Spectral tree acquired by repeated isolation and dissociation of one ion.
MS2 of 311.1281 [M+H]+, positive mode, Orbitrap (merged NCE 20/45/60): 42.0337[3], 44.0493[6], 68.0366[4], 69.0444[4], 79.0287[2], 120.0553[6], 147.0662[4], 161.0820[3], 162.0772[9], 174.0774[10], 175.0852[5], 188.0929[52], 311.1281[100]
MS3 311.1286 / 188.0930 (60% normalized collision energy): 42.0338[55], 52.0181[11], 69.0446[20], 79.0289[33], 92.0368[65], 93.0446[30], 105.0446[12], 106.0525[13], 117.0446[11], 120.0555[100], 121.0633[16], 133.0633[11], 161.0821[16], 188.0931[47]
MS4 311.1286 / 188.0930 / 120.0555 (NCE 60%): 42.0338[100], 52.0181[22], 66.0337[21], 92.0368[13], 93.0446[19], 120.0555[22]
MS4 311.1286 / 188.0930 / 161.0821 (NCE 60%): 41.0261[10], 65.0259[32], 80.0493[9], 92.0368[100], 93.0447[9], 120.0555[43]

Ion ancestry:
C12H19N6O2S+, minus C3H9NO2S gives C9H10N5+, minus C3H4N2 gives C6H6N3+
C12H19N6O2S+, minus C3H9NO2S gives C9H10N5+, minus CHN gives C8H9N4+
FORMULA: C12H18N6O2S
SMILES: CCCS(=O)(=O)NCCNc1ccc(-n2cccn2)nn1
NAME: N-(2-((6-(1H-pyrazol-1-yl)pyridazin-3-yl)amino)ethyl)propane-1-sulfonamide
